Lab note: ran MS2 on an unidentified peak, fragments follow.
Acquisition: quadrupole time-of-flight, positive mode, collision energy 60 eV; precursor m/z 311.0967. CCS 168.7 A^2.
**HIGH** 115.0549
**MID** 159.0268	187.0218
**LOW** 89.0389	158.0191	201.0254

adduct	[M+H]+
formula	C16H14N4OS
smiles	O=C(c1sccc1-c1ccccc1)N1CC(n2ccnn2)C1
